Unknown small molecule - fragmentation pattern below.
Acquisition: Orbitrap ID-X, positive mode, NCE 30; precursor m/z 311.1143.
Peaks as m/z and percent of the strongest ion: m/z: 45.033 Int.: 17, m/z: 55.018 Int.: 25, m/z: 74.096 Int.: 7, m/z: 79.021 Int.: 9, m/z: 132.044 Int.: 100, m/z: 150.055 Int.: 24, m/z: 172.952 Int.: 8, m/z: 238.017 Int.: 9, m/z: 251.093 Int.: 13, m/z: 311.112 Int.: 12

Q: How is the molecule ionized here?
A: [M+H]+
Q: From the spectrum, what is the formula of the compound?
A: C16H14N4O3
Q: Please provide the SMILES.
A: COCC(=O)Nc1ccccc1-c1nc(-c2cccnc2)no1
